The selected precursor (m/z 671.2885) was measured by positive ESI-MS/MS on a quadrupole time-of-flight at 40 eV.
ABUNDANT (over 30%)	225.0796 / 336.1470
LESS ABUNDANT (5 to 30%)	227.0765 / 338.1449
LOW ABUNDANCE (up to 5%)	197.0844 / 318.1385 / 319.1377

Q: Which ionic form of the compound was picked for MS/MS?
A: [2M+H]+
Q: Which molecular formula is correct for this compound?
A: C17H22ClN3O2
Q: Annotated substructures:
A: amide; lactam; primary amine; benzene ring; aryl chloride
Q: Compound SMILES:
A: CN(C(=O)C1CCCC1N)C1CCN(c2ccccc2Cl)C1=O
Q: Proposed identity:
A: 2-amino-N-[1-(2-chlorophenyl)-2-oxopyrrolidin-3-yl]-N-methylcyclopentane-1-carboxamide
